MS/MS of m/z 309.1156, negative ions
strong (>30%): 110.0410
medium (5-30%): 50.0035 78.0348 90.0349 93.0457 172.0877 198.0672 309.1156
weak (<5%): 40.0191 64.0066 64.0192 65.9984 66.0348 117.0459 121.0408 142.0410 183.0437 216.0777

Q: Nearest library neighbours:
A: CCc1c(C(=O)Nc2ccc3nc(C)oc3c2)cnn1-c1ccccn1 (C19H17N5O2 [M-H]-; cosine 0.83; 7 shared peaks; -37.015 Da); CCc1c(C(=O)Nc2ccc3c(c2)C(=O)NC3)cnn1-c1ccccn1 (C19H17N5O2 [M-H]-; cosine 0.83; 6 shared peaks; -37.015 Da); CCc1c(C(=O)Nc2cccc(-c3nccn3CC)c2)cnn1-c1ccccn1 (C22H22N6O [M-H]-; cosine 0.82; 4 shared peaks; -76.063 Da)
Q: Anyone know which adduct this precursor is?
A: [M-H]-
Q: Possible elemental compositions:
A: C10H23N4O3PS (+0.1 ppm), C17H15FN4O (-0.4 ppm), C14H16F2N4O2 (-4.0 ppm); 20 CHNOPSFCl formulas within 5 ppm
Q: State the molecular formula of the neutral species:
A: C17H15FN4O
Q: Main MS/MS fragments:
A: 198.0672 C11H8N3O-, 183.0437 C10H5N3O-, 172.0877 C10H10N3-, 121.0408 C6H5N2O-, 110.0410 C6H5FN-, 93.0457 C5H5N2-, 90.0349 C6H4N-, 78.0348 C5H4N-
Q: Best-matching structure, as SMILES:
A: CCc1c(C(=O)Nc2cccc(F)c2)cnn1-c1ccccn1
Q: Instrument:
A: Orbitrap ID-X, MSn scans merged into one pseudo-MS2
Q: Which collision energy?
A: stepped or merged NCE 20/30/40/60
